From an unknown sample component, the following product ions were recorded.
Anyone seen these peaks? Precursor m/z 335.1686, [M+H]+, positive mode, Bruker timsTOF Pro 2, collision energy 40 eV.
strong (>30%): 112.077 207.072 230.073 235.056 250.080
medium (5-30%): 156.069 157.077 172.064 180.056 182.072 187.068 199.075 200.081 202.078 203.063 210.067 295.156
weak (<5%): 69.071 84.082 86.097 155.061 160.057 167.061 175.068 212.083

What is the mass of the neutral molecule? 334.1605. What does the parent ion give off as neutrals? C5H11N (piperidine) to 250.080. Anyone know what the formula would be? C17H20F2N4O. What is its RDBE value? 9. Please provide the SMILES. Cc1ccccc1-n1ncc(NC(=O)N2CCCCC2)c1C(F)F.
